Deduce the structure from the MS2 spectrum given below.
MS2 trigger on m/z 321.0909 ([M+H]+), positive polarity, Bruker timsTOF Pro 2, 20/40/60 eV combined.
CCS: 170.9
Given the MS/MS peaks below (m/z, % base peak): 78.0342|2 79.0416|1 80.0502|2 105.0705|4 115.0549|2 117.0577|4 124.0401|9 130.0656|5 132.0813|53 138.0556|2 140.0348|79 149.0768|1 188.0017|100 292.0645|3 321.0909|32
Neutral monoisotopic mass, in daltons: 320.0831. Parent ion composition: C15H17N2O4S+. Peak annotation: 188.0017 C6H6NO4S+, 132.0813 C9H10N+, 130.0656 C9H8N+, 124.0401 C6H6NO2+, 117.0577 C8H7N+. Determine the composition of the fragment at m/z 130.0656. C9H8N+. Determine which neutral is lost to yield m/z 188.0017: C9H11N. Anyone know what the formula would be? C15H16N2O4S. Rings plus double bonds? 9. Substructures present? carboxylic acid, sulfonamide, benzene ring. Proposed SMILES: Cn1cc(S(=O)(=O)N2CCc3ccccc3C2)cc1C(=O)O.
